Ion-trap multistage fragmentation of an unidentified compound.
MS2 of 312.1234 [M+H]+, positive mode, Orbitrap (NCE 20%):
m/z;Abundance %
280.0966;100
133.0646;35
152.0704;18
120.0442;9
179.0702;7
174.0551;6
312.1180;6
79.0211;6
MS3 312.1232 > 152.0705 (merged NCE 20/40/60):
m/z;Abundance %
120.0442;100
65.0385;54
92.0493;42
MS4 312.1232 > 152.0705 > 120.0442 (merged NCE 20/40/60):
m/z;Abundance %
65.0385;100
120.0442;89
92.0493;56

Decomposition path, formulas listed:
C18H18NO4+ -(C10H8O2)-> C8H10NO2+ -(CH4O)-> C7H6NO+
FORMULA	C18H17NO4
SMILES	COC(=O)c1ccccc1NC(=O)C1COc2ccccc2C1
